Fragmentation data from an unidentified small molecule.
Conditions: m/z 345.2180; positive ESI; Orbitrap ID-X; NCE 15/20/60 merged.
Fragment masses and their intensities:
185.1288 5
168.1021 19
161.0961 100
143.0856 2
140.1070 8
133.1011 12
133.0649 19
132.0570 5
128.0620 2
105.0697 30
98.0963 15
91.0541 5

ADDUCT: [M+H]+
FORMULA: C20H28N2O3
SMILES: CCc1cccc2c1OCCC2NC(=O)C1(NC(C)=O)CCCCC1
